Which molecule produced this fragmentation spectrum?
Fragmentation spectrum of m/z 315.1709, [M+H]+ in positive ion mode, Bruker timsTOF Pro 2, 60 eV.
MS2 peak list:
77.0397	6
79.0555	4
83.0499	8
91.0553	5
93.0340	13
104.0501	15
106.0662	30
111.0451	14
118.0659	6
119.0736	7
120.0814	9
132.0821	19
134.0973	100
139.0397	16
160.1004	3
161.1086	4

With [M+H]+ as the ion type, we get M = 315.1709 - 1.0073 = 314.1636.
Considering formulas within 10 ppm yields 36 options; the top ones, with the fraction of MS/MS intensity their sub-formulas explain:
C15H23FN2O4 -1.8 ppm, 100%
C18H22N2O3 +1.8 ppm, 99%
C15H26N2O3S -8.9 ppm, 99%
Tie-break: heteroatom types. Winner C18H22N2O3 (+1.8 ppm, RDBE 9); runner-up C15H23FN2O4 needs more element kinds.
Which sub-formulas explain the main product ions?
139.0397 C7H7O3+, loss of C11H16N2
134.0973 C9H12N+, loss of C9H11NO3
132.0821 C9H10N+, loss of C9H13NO3
120.0814 C8H10N+, loss of C10H13NO3
111.0451 C6H7O2+, loss of C12H16N2O
106.0662 C7H8N+, loss of C11H15NO3
104.0501 C7H6N+, loss of C11H17NO3
93.0340 C6H5O+, loss of C12H18N2O2
83.0499 C5H7O+, loss of C13H16N2O2
Putative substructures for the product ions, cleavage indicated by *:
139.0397 *Cc1cc(C)c(C(=O)O)o1
111.0451 *C(=O)c1oc(*)cc1C
106.0662 *CN(*)c1ccccc1
104.0501 *CN(*)c1ccccc1
These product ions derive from Cc1cc(CN2CCN(c3ccccc3)C(C)C2)oc1C(=O)O, molecular formula C18H22N2O3.
Be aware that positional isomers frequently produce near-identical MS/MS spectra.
